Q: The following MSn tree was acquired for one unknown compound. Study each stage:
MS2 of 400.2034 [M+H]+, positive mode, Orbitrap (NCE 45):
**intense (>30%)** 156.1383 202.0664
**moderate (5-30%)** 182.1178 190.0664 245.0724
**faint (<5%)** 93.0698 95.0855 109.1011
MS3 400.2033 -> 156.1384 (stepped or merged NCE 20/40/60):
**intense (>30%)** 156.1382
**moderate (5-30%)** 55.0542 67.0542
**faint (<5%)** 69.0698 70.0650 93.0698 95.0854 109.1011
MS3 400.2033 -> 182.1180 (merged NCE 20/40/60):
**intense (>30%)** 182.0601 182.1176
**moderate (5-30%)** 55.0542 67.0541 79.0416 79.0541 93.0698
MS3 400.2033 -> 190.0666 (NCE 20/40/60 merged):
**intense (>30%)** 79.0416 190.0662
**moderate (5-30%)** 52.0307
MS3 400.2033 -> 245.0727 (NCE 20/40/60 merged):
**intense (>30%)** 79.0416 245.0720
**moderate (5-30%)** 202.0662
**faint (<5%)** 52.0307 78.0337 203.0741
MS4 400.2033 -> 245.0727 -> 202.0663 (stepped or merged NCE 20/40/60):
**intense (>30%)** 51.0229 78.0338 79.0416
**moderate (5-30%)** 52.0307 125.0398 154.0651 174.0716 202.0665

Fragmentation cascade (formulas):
C22H27FN3O3+ -(C13H9FN2O2)-> C9H18NO+
C22H27FN3O3+ -(C12H11FN2O)-> C10H16NO2+
C22H27FN3O3+ -(C11H18N2O2)-> C11H9FNO+
C22H27FN3O3+ -(C9H17NO)-> C13H10FN2O2+ -(CHNO)-> C12H9FNO+
Formula	C22H26FN3O3
Smiles	O=C(NCc1ccc(Oc2cccnc2)c(F)c1)N1CCC(C2CCOCC2)C1
